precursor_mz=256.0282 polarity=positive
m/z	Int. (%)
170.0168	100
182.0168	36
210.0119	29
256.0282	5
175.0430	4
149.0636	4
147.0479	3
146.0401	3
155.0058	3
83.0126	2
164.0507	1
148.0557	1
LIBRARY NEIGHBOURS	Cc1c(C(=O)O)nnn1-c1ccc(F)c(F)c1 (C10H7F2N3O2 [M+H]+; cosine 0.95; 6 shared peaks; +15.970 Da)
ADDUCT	[M+H]+
CANDIDATE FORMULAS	C10H7ClFN3O2 (-0.6 ppm), C7H10FNO6S (-1.4 ppm), C11H5N5OS (-2.2 ppm), C10H9NO5S (+3.1 ppm); 14 CHNOPSFCl formulas within 5 ppm
FORMULA	C10H7ClFN3O2
SMILES	Clc1cc(-n2nnc(C(=O)O)c2C)ccc1F
INSTRUMENT	Orbitrap ID-X
COLLISION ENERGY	NCE 30%
